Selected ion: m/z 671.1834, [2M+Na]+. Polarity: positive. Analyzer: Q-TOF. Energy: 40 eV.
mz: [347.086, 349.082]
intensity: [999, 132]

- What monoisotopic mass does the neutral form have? 324.0966
- Assigned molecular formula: C15H20N2O2S2
